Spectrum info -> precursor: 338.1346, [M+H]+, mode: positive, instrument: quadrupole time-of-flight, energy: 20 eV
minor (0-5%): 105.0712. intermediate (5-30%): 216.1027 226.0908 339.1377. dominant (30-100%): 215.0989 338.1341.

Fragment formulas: 226.0908 C11H16NO2S+, 215.0989 C13H12FN2+. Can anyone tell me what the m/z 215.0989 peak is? C13H12FN2+. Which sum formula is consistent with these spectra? C16H20FN3O2S. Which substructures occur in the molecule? sulfonamide, benzene ring, pyridine, aryl fluoride. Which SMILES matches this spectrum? CC(C)NS(=O)(=O)Cc1ccc(CNc2ncccc2F)cc1.
